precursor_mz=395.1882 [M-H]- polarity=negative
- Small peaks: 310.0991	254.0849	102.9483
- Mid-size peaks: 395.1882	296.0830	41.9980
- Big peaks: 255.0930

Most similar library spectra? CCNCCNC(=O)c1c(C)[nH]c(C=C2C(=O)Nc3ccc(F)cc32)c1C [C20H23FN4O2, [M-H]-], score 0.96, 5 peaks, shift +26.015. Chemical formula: C22H25FN4O2. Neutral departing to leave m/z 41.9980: C21H24FN3O. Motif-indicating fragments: 41.9980 = cyanate. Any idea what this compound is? Toceranib. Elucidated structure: Cc1[nH]c(C=C2C(=O)Nc3ccc(F)cc32)c(C)c1C(=O)NCCN1CCCC1. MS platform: Orbitrap ID-X. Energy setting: 45% (normalized).
